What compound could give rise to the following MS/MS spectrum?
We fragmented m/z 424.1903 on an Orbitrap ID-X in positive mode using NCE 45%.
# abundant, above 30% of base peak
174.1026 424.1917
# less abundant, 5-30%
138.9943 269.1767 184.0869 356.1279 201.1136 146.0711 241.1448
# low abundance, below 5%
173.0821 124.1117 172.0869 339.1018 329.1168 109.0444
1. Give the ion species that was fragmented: [M+H]+
2. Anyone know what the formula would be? C23H26ClN5O
3. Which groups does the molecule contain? amide, aniline nitrogen, benzene ring, pyridine, piperidine, aryl chloride
4. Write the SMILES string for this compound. O=C(c1ccccc1Cl)N1CCC2(CC1)Nc1cccnc1N=C2NC1CCCC1
5. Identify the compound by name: 1-(2-CHLOROBENZOYL)-N-CYCLOPENTYL-1'H-SPIRO[PIPERIDINE-4,2'-PYRIDO[2,3-B]PYRAZIN]-3'-AMINE
